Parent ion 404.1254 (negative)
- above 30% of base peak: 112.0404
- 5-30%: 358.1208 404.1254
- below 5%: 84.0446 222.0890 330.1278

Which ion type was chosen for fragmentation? [M+HCOO]-. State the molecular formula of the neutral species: C18H18FN3O4. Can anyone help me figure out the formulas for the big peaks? 358.1208 C18H17FN3O4-; 112.0404 C5H6NO2-; 84.0446 C4H6NO-. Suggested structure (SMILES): CNC(=O)C1CC(=O)N(C2CN(C(=O)c3cc4cccc(F)c4o3)C2)C1. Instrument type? Bruker timsTOF Pro 2. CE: 20 eV. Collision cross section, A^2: 195.8.
